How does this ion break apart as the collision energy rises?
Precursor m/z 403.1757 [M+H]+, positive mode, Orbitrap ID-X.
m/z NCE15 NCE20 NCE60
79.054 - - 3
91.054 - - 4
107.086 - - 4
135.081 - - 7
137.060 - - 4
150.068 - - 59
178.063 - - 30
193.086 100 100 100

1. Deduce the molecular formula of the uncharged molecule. C22H26O7
2. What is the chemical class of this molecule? Phenylpropanoids and polyketides / Depsides and depsidones
3. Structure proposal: COc1c(C)c(O)c(C)c(C)c1C(=O)Oc1c(C)c(C)c(C(=O)O)c(OC)c1C
